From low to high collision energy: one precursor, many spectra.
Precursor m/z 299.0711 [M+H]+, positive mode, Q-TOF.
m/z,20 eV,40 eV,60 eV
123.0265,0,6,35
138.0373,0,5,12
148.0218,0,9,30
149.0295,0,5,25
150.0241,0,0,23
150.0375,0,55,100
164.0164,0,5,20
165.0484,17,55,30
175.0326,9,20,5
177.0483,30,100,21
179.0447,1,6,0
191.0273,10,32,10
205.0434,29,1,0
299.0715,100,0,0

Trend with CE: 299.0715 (C13H11N6OS+) dominant early, 150.0375 (C8H8NS+) dominant late.
Determine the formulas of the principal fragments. 205.0434 C10H9N2OS+, 191.0273 C9H7N2OS+, 177.0483 C9H9N2S+, 175.0326 C9H7N2S+, 165.0484 C8H9N2S+, 150.0375 C8H8NS+, 150.0241 C7H6N2S+, 149.0295 C8H7NS+. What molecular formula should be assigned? C13H10N6OS. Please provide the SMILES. Cc1ccc2nc(NC(=O)Cn3cnc(C#N)n3)sc2c1. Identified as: 2-(3-cyano-1H-1,2,4-triazol-1-yl)-N-(6-methyl-1,3-benzothiazol-2-yl)acetamide.
